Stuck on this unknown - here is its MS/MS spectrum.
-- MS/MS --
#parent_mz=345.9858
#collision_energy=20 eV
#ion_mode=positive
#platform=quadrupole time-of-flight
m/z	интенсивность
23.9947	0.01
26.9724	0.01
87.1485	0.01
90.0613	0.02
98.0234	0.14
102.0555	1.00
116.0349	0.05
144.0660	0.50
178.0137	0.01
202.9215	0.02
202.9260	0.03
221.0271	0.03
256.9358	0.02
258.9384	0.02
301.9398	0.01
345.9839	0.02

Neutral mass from [M+H]+: 345.9858 - 1.0073 = 344.9785 Da.
The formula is C11H12BrN3O3S (+0.7 ppm, RDBE 7).
Can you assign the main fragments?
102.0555 C4H8NO2+, loss of C7H5BrN2OS
98.0234 C4H4NO2+, loss of C7H9BrN2OS
Annotation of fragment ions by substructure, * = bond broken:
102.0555 *CNC(=O)OCC
98.0234 *CCNC(=O)OC*
ID: CCOC(=O)NCCc1nc(-c2sccc2Br)no1  FORMULA: C11H12BrN3O3S
